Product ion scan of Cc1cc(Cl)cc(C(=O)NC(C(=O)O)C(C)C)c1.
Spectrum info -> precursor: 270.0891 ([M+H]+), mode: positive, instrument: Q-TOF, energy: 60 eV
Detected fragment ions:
(153.0112,5),(125.0163,100),(99.0003,32),(89.0393,44)
CCS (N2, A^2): 162.3
